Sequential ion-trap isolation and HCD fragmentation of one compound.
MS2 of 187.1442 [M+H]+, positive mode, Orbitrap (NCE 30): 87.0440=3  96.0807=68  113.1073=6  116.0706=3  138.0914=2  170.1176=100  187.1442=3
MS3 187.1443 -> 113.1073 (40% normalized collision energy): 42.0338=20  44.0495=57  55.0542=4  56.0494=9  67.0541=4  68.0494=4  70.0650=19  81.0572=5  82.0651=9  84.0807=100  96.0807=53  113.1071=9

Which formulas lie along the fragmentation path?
C9H19N2O2+ -(C3H6O2)-> C6H13N2+
1. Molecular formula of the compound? C9H18N2O2
2. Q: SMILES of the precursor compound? COC(=O)CCN1CCCC(N)C1
